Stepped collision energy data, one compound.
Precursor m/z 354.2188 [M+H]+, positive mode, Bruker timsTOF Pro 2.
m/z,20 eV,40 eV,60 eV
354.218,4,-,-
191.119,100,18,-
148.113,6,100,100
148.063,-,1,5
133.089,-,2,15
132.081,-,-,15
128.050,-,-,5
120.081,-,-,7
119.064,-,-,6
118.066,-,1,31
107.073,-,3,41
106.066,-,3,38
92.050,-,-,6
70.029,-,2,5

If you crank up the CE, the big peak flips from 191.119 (C11H15N2O+) to 148.113 (C10H14N+).
fragments	191.119 C11H15N2O+; 148.113 C10H14N+; 133.089 C9H11N+; 132.081 C9H10N+; 118.066 C8H8N+; 107.073 C7H9N+; 106.066 C7H8N+
formula	C21H27N3O2
smiles	Cc1cccnc1C(NC(=O)N1CCOCC1c1ccccc1)C(C)C
